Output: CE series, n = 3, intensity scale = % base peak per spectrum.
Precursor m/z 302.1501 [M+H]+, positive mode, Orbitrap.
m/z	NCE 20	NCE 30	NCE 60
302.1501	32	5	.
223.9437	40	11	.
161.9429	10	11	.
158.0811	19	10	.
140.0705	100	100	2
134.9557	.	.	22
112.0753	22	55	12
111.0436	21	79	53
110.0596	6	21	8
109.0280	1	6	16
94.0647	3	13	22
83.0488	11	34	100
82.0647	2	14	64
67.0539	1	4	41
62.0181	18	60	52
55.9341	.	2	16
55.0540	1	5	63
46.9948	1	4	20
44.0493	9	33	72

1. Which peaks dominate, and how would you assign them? 112.0753 C6H10NO+; 110.0596 C6H8NO+; 94.0647 C6H8N+; 83.0488 C5H7O+; 82.0647 C5H8N+; 67.0539 C5H7+; 55.0540 C4H7+; 44.0493 C2H6N+
2. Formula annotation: C16H19N3O3
3. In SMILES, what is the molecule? CCOc1ccc(-c2noc(C34CNCC3COC4)n2)cc1
